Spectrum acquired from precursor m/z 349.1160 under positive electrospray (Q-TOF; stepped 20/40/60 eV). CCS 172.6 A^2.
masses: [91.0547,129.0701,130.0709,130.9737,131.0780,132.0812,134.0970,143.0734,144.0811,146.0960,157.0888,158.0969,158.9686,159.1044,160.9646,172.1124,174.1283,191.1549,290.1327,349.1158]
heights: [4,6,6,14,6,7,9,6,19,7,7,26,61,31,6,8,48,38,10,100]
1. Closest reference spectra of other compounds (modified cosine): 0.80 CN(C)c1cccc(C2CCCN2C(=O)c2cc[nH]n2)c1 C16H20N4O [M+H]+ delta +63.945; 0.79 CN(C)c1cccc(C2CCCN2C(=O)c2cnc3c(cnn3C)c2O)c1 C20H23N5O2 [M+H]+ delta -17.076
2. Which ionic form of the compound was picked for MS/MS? [M+H]+
3. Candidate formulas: C10H19F3N4O4S (+2.3 ppm), C16H20N4OS2 (+2.5 ppm), C12H20N4O6S (-4.7 ppm), C17H21N2O2PS (+7.4 ppm), C13H16N8O2S (-8.5 ppm); 98 CHNOPSFCl formulas within 10 ppm
4. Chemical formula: C16H20N4OS2
5. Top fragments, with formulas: 191.1549 C12H19N2+; 174.1283 C12H16N+; 159.1044 C11H13N+; 158.9686 C4H3N2OS2+; 158.0969 C11H12N+
6. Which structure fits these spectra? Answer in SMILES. CN(C)c1cccc(C2CCCN2C(=O)CSc2nncs2)c1
